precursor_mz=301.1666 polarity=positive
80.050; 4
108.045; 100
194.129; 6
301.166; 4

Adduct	[M+H]+
Neutral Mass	300.1586
Formula	C16H20N4O2
Fragments	194.129 C10H16N3O+, 108.045 C6H6NO+, 80.050 C5H6N+
Groups	amide; pyrrolidine
Smiles	C1CCC2CN(C(=O)c3cc[nH]c3C)CC12c1nc(C)no1
Instrument	Bruker timsTOF Pro 2
Collision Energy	stepped 20/40/60 eV
Ccs	166.6
